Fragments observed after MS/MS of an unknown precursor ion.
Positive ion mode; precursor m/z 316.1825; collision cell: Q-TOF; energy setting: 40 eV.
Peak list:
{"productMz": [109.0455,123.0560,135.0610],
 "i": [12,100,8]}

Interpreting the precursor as [M+H]+ gives M = 316.1825 - 1.0073, i.e. 315.1752 Da.
formula_candidates=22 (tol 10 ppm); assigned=C18H22FN3O; error=+1.7 ppm; rdbe=9
My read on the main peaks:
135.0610 C9H8F+, loss of C9H15N3O
123.0560 C6H7N2O+, loss of C12H16FN
109.0455 C7H6F+, loss of C11H17N3O; fluorobenzyl
Structural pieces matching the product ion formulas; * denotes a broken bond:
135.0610 *C(*)(C)Cc1cccc(F)c1
123.0560 *C(=O)c1cc(CC)n[nH]1
109.0455 *Cc1cccc(F)c1
Structure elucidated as CCc1cc(C(=O)N2CCCC2(C)Cc2cccc(F)c2)[nH]n1; its formula is C18H22FN3O.
